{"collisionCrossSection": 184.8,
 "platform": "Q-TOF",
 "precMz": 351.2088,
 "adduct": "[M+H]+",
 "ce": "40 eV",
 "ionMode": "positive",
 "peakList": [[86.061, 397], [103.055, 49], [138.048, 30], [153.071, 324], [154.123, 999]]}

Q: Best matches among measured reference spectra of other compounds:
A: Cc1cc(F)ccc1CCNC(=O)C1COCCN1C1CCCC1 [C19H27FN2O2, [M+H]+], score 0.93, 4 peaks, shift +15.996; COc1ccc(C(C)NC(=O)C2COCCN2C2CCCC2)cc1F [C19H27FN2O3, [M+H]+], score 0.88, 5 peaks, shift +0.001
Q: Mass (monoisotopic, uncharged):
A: 350.2006
Q: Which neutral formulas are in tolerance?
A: C14H31ClN6S (-1.2 ppm), C19H27FN2O3 (+2.7 ppm), C11H26N8O5 (-3.1 ppm), C17H35O3PS (-8.4 ppm), C16H29ClF2N4 (-9.6 ppm); 34 CHNOPSFCl formulas within 10 ppm
Q: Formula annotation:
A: C19H27FN2O3
Q: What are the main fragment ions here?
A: 154.123 C9H16NO+, 153.071 C9H10FO+, 138.048 C8H7FO+, 86.061 C4H8NO+
Q: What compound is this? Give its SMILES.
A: COc1cccc(F)c1C(C)NC(=O)C1COCCN1CC1CCC1
